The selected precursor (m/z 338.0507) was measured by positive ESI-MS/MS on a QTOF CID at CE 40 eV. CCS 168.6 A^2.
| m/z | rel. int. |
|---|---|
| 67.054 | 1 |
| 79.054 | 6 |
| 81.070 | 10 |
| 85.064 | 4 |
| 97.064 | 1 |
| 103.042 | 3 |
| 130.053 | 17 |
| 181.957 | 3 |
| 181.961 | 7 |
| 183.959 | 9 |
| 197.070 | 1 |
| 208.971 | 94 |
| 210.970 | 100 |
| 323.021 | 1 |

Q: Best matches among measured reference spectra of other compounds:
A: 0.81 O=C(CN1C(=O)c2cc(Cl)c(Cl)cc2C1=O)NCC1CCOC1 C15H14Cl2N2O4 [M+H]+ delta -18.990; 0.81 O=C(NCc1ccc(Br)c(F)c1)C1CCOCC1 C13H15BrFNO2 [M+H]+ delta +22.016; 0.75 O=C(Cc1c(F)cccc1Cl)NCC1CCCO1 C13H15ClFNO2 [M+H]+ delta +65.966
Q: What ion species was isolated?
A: [M+H]+
Q: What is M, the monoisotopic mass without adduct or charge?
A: 337.0426
Q: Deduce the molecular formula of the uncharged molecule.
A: C14H16BrN3O2
Q: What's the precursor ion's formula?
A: C14H17BrN3O2+
Q: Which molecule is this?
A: 4-{[(4-bromo-2-cyanophenyl)amino]methyl}oxane-4-carboxamide
Q: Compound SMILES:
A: N#Cc1cc(Br)ccc1NCC1(C(N)=O)CCOCC1
